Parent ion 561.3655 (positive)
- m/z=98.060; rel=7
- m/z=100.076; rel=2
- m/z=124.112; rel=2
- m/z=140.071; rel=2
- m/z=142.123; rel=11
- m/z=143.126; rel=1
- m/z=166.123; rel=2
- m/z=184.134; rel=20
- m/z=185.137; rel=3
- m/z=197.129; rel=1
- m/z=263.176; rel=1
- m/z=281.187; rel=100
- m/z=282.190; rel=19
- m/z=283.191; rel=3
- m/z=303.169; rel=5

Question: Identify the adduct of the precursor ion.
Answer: [2M+H]+
Question: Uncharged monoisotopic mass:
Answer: 280.1787
Question: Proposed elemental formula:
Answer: C15H24N2O3
Question: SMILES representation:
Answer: C12(CCC1)CN(C(=O)CC1CCCC(=O)N1)CC(C)O2
Question: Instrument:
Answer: Bruker timsTOF Pro 2
Question: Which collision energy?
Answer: 20/40/60 eV combined
Question: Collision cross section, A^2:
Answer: 242.8
